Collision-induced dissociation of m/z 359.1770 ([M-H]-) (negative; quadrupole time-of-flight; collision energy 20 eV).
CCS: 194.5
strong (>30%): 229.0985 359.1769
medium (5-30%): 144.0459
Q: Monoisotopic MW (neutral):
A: 360.1838
Q: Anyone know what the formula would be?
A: C23H24N2O2
Q: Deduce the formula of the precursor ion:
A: C23H23N2O2-
Q: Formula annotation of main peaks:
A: 229.0985 C13H13N2O2-, 144.0459 C9H6NO-
Q: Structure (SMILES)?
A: O=C(c1cc2ccccc2c(=O)[nH]1)N(CCC)C1CCc2ccccc2C1
